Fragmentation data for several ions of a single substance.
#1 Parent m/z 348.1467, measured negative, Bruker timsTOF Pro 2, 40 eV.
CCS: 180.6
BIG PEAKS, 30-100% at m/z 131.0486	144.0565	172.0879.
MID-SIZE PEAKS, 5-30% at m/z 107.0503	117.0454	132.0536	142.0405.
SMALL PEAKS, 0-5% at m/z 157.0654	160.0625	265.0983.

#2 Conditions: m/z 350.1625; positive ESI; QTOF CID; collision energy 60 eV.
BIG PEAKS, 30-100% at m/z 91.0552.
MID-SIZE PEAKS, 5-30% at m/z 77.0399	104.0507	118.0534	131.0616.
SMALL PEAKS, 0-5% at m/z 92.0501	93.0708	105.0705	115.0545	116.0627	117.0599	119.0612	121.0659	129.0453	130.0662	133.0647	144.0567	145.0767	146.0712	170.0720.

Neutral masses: 349.1540 from 348.1467 as [M-H]-; 349.1552 from 350.1625 as [M+H]+.
- Assigned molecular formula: C19H19N5O2
- Which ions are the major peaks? from the [M-H]- precursor, 142.0405 C8H4N3-; 131.0486 C9H7O-; 107.0503 C7H7O-
- Please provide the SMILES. Cc1ccccc1OCC(=O)Nc1ccccc1-c1nnnn1C1CC1
